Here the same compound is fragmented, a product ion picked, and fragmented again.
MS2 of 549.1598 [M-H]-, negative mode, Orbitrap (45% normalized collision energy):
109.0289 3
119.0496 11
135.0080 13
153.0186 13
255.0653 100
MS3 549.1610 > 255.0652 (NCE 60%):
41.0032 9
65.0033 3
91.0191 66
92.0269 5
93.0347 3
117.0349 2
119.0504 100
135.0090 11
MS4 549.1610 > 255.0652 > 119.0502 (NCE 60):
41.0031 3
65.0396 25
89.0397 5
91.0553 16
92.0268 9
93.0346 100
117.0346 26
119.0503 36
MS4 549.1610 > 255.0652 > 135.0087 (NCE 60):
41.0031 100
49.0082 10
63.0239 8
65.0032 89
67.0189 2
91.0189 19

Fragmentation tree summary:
C26H29O13- -(C11H18O9)-> C15H11O4- -(C7H4O3)-> C8H7O-
C26H29O13- -(C11H18O9)-> C15H11O4- -(C8H8O)-> C7H3O3-
Q: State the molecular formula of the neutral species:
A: C26H30O13
Q: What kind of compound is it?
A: Phenylpropanoids and polyketides > Flavonoids
Q: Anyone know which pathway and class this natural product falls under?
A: Shikimates and Phenylpropanoids; Flavonoids
Q: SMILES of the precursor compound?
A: O=C(C=Cc1ccc(O)cc1)c1ccc(OC2OC(CO)C(O)C(O)C2OC2OCC(O)(CO)C2O)cc1O
Q: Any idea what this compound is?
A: Licraside
